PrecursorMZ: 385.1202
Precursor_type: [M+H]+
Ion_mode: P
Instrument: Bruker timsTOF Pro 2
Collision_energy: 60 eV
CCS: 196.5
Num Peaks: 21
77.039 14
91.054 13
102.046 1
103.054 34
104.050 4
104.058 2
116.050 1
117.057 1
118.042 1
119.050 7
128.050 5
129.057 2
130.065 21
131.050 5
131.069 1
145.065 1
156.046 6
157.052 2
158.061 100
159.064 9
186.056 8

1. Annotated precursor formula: C20H18FN2O5+
2. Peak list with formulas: 186.056 C8H9FNO3+, 158.061 C10H8NO+, 156.046 C7H7FNO2+, 130.065 C9H8N+, 128.050 C6H7FNO+, 119.050 C8H7O+, 103.054 C8H7+, 91.054 C7H7+
3. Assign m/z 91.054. C7H7+
4. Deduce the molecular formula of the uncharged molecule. C20H17FN2O5
5. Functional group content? amide, methoxy, benzene ring, aryl fluoride
6. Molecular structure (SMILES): COc1cc(OC)c(NC(=O)c2cc(-c3ccc4c(c3)CCO4)no2)cc1F
